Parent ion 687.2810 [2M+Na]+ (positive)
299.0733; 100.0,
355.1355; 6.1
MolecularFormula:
C14H19F3N4O2
Instrument:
Bruker timsTOF Pro 2
Which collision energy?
60 eV
Collision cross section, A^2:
251.7
